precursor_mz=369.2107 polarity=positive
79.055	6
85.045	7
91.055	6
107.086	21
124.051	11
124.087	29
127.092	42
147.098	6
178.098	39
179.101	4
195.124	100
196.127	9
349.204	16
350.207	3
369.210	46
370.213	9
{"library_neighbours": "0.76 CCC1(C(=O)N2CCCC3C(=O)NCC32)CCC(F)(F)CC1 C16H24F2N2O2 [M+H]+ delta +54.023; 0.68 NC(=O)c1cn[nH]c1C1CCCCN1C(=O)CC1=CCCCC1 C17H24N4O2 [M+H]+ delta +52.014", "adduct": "[M+H]+", "formula": "C18H26F2N4O2", "fragments": "195.124 C9H15N4O+; 178.098 C9H12N3O+; 127.092 C8H12F+", "rdbe": "7", "smiles": "CC1CC(NC(=O)C2CC(F)(F)CCC2(C)C)C(=O)N1c1cnn(C)c1", "instrument": "Bruker timsTOF Pro 2", "collision_energy": "stepped 20/40/60 eV", "ccs": "189.8"}
